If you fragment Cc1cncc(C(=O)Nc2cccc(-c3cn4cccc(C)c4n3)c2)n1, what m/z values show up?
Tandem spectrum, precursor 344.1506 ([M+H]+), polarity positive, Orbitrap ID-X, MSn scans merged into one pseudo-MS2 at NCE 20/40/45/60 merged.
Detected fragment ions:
**dominant (>30%)** 250.097 [C15H12N3O+]; 344.150 [C20H18N5O+]
**intermediate (5-30%)** 65.038; 66.034; 92.049 [C6H6N+]; 95.060 [C5H7N2+]; 110.060; 111.055; 132.044; 205.076 [C14H9N2+]; 207.092 [C14H11N2+]; 217.064; 326.140 [C20H16N5+]
**minor (<5%)** 93.044 [C5H5N2+]; 93.057 [C6H7N+]; 179.060; 206.071 [C13H8N3+]; 206.084 [C14H10N2+]; 207.079; 235.074 [C14H9N3O+]
